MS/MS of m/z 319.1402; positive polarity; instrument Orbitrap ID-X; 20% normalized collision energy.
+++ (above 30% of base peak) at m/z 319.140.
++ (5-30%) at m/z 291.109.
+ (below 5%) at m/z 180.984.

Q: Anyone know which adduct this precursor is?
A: [M+H]+
Q: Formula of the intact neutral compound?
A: C15H18N4O4
Q: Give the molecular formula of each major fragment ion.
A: 291.109 C13H15N4O4+
Q: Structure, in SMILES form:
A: CCOC(=O)c1ccc(Oc2nc(OC)nc(N(C)C)n2)cc1
